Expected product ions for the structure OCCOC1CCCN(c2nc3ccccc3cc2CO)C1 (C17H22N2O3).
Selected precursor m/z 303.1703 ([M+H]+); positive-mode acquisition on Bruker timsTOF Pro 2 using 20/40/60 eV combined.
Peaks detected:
303.172(1.00)
285.161(0.44)
223.124(0.42)
142.066(0.34)
241.134(0.24)
115.055(0.17)
195.093(0.16)
171.092(0.15)
158.085(0.10)
181.079(0.09)
182.086(0.07)
140.050(0.06)
